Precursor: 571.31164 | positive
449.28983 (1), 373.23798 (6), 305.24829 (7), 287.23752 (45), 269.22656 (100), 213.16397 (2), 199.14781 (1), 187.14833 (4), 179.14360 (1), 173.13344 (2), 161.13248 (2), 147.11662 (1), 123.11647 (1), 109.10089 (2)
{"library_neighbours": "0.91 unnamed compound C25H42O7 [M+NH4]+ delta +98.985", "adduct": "[M+H]+", "formula": "C29H46O11", "smiles": "C=C1C(OC2OC(CO)C(O)C(O)C2O)CC2C(C)(C)C(O)CCC2(C)C1CCC(C)=CCOC(=O)CC(=O)O", "instrument": "Orbitrap ID-X", "collision_energy": "20% (normalized)"}
